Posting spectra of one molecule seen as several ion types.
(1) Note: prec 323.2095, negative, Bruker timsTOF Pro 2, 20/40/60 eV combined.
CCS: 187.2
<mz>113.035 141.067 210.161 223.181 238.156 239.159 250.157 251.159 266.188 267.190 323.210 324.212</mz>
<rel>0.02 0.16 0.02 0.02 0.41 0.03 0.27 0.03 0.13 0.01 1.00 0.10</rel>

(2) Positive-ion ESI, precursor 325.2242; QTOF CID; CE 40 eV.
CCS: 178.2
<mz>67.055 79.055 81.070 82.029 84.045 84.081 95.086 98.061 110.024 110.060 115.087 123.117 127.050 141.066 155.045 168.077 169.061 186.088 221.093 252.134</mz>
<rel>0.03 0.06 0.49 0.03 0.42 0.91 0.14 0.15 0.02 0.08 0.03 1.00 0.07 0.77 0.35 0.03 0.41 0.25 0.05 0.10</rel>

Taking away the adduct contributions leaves 324.2168 from 323.2095 as [M-H]-; 324.2169 from 325.2242 as [M+H]+.
formula	C16H28N4O3
fragments	from the [M-H]- precursor, 266.188 C14H24N3O2-; 250.157 C13H20N3O2-; 238.156 C12H20N3O2-; 141.067 C6H9N2O2-
smiles	CN1C(=O)CCC(NC(=O)NC2CC(C)(C)NC(C)(C)C2)C1=O
